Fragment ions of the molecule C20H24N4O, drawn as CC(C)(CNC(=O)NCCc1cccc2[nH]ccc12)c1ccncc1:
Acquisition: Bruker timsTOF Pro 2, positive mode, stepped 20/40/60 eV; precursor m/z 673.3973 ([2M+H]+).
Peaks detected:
{122.0965 : 8.5 = C8H12N+, 134.0964 : 5.4 = C9H12N+, 144.0816 : 9.3 = C10H10N+, 151.1239 : 7.8 = C9H15N2+, 177.1042 : 8.2 = C10H13N2O+, 187.0866 : 2.3 = C11H11N2O+, 337.2024 : 100.0 = C20H25N4O+}
